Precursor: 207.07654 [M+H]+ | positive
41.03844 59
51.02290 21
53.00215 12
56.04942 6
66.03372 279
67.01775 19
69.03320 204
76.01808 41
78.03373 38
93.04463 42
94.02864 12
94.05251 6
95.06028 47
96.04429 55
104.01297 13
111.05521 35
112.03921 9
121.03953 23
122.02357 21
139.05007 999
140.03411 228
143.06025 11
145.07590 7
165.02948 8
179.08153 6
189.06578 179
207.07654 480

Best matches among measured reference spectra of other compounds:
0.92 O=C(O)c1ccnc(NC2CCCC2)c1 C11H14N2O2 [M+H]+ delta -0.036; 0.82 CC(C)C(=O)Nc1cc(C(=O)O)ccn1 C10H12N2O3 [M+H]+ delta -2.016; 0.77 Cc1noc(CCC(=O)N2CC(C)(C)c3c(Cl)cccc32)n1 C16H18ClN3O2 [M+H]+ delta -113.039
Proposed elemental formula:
C10H10N2O3
Annotated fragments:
139.05007 C6H7N2O2+; 69.03320 C4H5O+; 66.03372 C4H4N+
Which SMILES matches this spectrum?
O=C(O)c1ccnc(NC(=O)C2CC2)c1
Instrument:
Orbitrap ID-X, MSn scans merged into one pseudo-MS2
Energy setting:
NCE 20/30/40/60 merged
